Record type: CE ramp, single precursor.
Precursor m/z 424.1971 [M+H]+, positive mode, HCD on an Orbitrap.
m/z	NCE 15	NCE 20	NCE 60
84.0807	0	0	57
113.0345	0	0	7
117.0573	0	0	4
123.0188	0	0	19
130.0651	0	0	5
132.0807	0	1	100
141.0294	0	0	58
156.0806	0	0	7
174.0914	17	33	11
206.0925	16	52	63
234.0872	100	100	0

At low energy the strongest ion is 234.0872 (C11H12N3O3+), but at high energy 132.0807 (C9H10N+) outgrows it.
FORMULA: C22H25N5O4
SMILES: CC(=O)N1CCC(NC(=O)C2CCCCN2C(=O)c2ccc(=O)[nH]n2)c2ccccc21
